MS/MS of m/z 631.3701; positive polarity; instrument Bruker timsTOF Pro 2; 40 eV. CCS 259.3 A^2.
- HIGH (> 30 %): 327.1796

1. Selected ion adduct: [2M+Na]+
2. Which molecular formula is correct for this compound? C16H24N4O2
3. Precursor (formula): C32H48N8NaO4+
4. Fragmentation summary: 327.1796 C16H24N4NaO2+
